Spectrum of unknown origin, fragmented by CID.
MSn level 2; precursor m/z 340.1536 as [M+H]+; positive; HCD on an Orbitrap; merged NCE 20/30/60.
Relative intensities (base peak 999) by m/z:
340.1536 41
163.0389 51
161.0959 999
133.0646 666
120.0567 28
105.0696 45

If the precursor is [M+H]+, then M = 340.1536 - 1.0073 = 339.1463 Da.
The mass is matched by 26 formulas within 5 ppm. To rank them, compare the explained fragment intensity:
C15H22ClN5O2 +0.4 ppm, 100%
C14H22N5O3P +0.9 ppm, 100%
C20H21NO4 -2.2 ppm, 100%
C13H18FN7O3 +2.4 ppm, 100%
Coverage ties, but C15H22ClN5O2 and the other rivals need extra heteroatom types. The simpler C20H21NO4 is right (-2.2 ppm; RDBE 11).
Annotated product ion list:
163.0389 C9H7O3+, loss of C11H15NO
161.0959 C11H13O+, loss of C9H9NO3
133.0646 C9H9O+, loss of C11H13NO3
105.0696 C8H9+, loss of C12H13NO4
Our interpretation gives methyl 4-((1-(2,3-dihydrobenzofuran-5-yl)propan-2-yl)carbamoyl)benzoate (C20H21NO4): COC(=O)c1ccc(C(=O)NC(C)Cc2ccc3c(c2)CCO3)cc1
